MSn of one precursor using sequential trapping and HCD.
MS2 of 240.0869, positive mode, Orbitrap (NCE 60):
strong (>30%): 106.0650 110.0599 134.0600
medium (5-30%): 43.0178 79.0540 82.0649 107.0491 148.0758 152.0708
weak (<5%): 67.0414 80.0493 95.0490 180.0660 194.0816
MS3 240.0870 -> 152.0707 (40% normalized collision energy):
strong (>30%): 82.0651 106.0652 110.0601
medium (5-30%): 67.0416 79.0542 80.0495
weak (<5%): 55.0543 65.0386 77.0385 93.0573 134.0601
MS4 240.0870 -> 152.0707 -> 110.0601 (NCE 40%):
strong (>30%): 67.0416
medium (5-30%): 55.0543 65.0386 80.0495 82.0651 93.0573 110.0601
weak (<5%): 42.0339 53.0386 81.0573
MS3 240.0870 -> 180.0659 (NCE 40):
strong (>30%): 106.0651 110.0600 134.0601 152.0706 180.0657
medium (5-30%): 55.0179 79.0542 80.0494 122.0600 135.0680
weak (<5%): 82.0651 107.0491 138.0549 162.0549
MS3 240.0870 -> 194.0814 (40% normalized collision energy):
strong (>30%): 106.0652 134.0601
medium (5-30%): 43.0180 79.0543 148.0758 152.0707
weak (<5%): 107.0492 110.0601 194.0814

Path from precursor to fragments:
C11H14NO5+ -(C3H4O3)-> C8H10NO2+ -(C2H2O)-> C6H8NO+
C11H14NO5+ -(C2H4O2)-> C9H10NO3+
C11H14NO5+ -(CH2O2)-> C10H12NO3+
Selected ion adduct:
[M+H]+
Which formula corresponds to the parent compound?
C11H13NO5
To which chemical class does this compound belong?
Carbonyl compounds
Putative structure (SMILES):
CC(=O)c1[nH]cc(CCC(=O)O)c1CC(=O)O
